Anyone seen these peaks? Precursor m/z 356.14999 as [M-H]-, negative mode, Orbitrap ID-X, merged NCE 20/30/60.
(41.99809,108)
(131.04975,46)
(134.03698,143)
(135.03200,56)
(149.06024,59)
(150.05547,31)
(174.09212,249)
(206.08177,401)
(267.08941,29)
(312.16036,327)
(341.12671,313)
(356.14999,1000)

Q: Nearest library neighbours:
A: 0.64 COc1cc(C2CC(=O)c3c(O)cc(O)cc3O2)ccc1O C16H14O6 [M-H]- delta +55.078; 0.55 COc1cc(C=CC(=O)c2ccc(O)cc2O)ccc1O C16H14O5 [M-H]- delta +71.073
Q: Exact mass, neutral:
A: 357.1576
Q: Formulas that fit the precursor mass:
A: C10H21F2N7O5 (+0.1 ppm), C20H23NO5 (-1.0 ppm), C15H32ClNO2S2 (+2.7 ppm), C13H29ClN3O4P (-3.2 ppm); 28 CHNOPSFCl formulas within 5 ppm
Q: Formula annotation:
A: C20H23NO5
Q: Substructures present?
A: carboxylic acid; amide; methoxy; benzene ring
Q: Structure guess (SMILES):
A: COc1ccc(OC)c(C(C)NC(=O)CCc2ccc(C(=O)O)cc2)c1
Q: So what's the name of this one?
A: 4-(2-{[1-(2,5-dimethoxyphenyl)ethyl]carbamoyl}ethyl)benzoic acid
